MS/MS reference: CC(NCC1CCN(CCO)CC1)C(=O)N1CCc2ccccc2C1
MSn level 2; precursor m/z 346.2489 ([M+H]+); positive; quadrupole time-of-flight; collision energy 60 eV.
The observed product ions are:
82.065,"5" C5H8N+;
88.076,"5" C4H10NO+;
94.066,"3" C6H8N+;
95.072,"2" C6H9N+;
96.081,"5" C6H10N+;
98.097,"19" C6H12N+;
100.075,"3" C5H10NO+;
114.091,"2" C6H12NO+;
124.113,"8" C8H14N+;
140.107,"18" C8H14NO+;
142.123,"100" C8H16NO+
Collision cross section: 184.1
